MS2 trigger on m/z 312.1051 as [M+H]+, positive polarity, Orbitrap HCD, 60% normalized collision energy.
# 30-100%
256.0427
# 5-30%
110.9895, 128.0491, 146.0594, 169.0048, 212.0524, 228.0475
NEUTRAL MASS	311.0980
PRECURSOR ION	C18H18NO2S+
FRAGMENTS	256.0427 C14H10NO2S+, 228.0475 C13H10NOS+, 212.0524 C13H10NS+, 146.0594 C9H8NO+, 128.0491 C9H6N+
NEUTRAL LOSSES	C4H8 (butene) to 256.0427
FORMULA	C18H17NO2S
RDBE	11
GROUPS	ester; benzene ring; pyridine; thiophene
SMILES	CCCCOC(=O)c1cc(-c2cccs2)nc2ccccc12
